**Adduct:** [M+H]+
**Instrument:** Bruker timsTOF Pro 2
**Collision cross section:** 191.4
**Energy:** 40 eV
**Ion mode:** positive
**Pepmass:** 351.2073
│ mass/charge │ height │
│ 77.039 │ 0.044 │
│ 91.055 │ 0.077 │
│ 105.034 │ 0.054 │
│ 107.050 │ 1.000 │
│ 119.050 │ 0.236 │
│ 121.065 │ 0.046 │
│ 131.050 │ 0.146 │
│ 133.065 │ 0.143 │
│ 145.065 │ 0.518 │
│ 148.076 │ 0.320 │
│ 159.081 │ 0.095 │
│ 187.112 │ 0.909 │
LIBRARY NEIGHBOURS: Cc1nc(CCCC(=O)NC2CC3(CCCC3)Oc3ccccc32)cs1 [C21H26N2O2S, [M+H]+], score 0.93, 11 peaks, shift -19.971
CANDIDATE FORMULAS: C13H28FN6O2P (+1.4 ppm), C22H26N2O2 (+1.7 ppm), C19H30ClF3 (+3.5 ppm); 35 CHNOPSFCl formulas within 10 ppm
FORMULA: C22H26N2O2
DIAGNOSTIC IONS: 105.034 = benzoyl; 91.055 = benzyl/tropylium; 77.039 = phenyl
SMILES: O=C(NCCNC1CC2(CCCC2)Oc2ccccc21)c1ccccc1
NAME: N-[2-({3,4-dihydrospiro[1-benzopyran-2,1'-cyclopentan]-4-yl}amino)ethyl]benzamide
